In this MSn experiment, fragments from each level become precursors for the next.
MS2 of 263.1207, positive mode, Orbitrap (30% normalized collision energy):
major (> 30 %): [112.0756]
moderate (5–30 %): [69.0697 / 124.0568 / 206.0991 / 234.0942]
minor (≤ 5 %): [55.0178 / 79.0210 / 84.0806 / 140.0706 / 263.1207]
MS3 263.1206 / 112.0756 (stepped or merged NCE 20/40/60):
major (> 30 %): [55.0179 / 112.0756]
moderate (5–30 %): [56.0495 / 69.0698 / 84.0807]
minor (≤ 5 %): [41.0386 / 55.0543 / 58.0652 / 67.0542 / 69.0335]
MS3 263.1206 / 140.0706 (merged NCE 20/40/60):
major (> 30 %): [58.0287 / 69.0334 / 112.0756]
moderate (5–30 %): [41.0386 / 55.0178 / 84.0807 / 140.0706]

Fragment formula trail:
C11H17F2N2O3+, minus C5H7F2NO2 gives C6H10NO+
C11H17F2N2O3+, minus C4H7F2NO gives C7H10NO2+
Adduct	[M+H]+
Formula	C11H16F2N2O3
Smiles	CC1(C(=O)N2CC(OC(F)F)C2)CCC(=O)NC1
